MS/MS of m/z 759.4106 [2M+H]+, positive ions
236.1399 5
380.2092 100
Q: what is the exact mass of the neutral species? 379.2008. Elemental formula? C21H25N5O2. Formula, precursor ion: C42H51N10O4+. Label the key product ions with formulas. 380.2092 C21H26N5O2+, 236.1399 C12H18N3O2+. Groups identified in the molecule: amide; alcohol; benzene ring; imidazole. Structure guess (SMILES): Cn1cncc1CC(=O)NC1CC(Cn2ccnc2-c2ccccc2)CC1O. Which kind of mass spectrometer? Bruker timsTOF Pro 2. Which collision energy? 20/40/60 eV combined. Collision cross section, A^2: 258.2.
